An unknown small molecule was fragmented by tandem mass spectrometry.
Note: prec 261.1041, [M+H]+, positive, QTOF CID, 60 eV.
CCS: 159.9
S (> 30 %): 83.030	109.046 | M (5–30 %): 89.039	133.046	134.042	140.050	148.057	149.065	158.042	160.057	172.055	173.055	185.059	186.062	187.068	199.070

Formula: C14H13FN2O2
2D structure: OC(=O)c1nn(-c2cc(C)cc(F)c2)c2c1CCC2
